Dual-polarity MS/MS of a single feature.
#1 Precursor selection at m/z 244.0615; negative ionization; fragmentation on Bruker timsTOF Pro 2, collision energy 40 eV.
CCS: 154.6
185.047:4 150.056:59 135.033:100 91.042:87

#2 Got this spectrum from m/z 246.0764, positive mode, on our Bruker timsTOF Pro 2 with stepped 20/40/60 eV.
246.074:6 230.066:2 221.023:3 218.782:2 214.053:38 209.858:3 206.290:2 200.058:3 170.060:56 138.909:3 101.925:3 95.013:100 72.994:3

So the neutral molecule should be 245.0688 from 244.0615 as [M-H]-; 245.0691 from 246.0764 as [M+H]+.
Identify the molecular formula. C13H11NO4. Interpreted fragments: from the [M-H]- precursor, 185.047 C11H7NO2-, 150.056 C8H8NO2-, 135.033 C7H5NO2-. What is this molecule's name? methyl 4-(furan-3-amido)benzoate. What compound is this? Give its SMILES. COC(=O)c1ccc(NC(=O)c2ccoc2)cc1.
